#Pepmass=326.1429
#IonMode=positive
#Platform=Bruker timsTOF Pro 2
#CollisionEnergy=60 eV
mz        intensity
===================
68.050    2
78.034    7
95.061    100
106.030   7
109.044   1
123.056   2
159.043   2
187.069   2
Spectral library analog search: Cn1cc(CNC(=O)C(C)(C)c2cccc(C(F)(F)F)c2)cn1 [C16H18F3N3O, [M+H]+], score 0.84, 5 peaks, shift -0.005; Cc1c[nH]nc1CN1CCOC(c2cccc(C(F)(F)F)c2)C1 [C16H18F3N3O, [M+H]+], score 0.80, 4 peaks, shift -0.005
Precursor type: [M+H]+
What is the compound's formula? C14H17F2N5O2
Proposed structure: O=C(Nc1cccc(OCC(F)F)n1)N(C)Cc1cnn(C)c1
